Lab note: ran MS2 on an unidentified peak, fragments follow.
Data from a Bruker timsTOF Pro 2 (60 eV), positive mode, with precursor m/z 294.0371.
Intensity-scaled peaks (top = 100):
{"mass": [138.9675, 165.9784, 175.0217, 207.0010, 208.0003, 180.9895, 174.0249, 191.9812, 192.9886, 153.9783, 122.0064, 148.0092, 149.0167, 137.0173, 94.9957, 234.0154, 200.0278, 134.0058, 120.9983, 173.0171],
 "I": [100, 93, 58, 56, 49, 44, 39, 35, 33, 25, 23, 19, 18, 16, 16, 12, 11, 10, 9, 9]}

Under [M+H]+, neutral M equals 294.0371 - 1.0073 = 293.0298 Da.
59 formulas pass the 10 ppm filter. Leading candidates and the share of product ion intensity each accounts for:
C7H14F2NO5PS 0.0 ppm, 79%
C8H8FN3O8 +1.0 ppm, 79%
C12H11N3O2S2 +1.9 ppm, 92%
C8H7F3N5O2P +3.0 ppm, 79%
C9H9F2N3O4S +5.6 ppm, 90%
Formula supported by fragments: C12H11N3O2S2, +1.9 ppm, RDBE 9.
Product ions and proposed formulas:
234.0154 C10H8N3S2+, loss of C2H4O2
208.0003 C8H6N3S2+, loss of C4H6O2
192.9886 C8H5N2S2+, loss of C4H7NO2
191.9812 C8H4N2S2+, loss of C4H8NO2
Assign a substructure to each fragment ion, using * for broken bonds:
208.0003 *Nc1nc2ccc3scnc3c2s1
192.9886 *c1nc2ccc3scnc3c2s1
191.9812 *c1nc2ccc3scnc3c2s1
Confirmed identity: N-{3,10-dithia-5,12-diazatricyclo[7.3.0.0,2,6]dodeca-1(9),2(6),4,7,11-pentaen-4-yl}-2-methoxypropanamide, C12H11N3O2S2, COC(C)C(=O)Nc1nc2ccc3scnc3c2s1
